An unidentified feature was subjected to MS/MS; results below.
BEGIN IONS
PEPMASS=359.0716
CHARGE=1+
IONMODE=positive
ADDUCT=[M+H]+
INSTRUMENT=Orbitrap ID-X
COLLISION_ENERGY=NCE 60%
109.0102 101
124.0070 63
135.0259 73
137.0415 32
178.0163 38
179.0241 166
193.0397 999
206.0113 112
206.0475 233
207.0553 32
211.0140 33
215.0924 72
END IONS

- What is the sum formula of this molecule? C17H15ClN4OS
- Deduced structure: O=C(NCCSc1ccccc1)c1cc(-n2cnnc2)ccc1Cl
